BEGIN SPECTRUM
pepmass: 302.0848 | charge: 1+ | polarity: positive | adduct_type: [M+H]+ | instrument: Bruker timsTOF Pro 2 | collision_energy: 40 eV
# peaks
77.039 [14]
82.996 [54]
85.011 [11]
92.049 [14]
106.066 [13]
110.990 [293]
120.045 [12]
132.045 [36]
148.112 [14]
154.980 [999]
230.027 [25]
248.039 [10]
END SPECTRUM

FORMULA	C16H15NO3S
GROUPS	carboxylic acid; amide; benzene ring; thiophene
NAME	5-[(cyclopropylmethyl)(phenyl)carbamoyl]thiophene-2-carboxylic acid
SMILES	C(=O)(O)c1ccc(C(=O)N(CC2CC2)c2ccccc2)s1
